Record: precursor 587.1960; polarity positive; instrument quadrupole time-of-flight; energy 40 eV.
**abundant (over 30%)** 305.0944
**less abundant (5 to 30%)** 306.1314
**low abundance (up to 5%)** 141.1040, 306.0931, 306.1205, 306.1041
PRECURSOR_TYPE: [2M+Na]+
Deduce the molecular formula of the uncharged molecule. C13H18N2O3S
Best-matching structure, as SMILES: Cc1nscc1C(=O)N1CCCCC1CCC(=O)O
Name: 3-[1-(3-methyl-1,2-thiazole-4-carbonyl)piperidin-2-yl]propanoic acid
